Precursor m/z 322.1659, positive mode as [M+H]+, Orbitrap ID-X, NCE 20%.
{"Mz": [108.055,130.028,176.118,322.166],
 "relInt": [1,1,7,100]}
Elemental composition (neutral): C18H19N5O. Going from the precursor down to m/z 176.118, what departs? C8H6N2O. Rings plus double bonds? 12. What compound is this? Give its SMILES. N#Cc1ccc(C(=O)NCC2CCN(c3ncccn3)CC2)cc1.
